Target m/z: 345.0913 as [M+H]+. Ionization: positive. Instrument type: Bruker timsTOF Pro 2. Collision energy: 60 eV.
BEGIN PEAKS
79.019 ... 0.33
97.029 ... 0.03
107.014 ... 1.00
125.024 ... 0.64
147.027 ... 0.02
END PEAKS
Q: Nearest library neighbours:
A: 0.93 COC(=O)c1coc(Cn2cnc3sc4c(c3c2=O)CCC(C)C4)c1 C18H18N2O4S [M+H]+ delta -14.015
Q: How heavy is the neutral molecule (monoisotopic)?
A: 344.0831
Q: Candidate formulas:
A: C18H12N6S (-1.1 ppm), C15H21O5PS (-2.1 ppm), C17H16N2O4S (+2.7 ppm), C16H19Cl2FN2O (-5.3 ppm), C10H18F6N2S2 (+7.2 ppm); 105 CHNOPSFCl formulas within 10 ppm
Q: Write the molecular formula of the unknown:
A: C17H16N2O4S
Q: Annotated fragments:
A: 125.024 C6H5O3+; 107.014 C6H3O2+; 97.029 C5H5O2+; 79.019 C5H3O+
Q: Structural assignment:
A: CC1CCc2c(sc3ncn(Cc4cc(C(=O)O)co4)c(=O)c23)C1
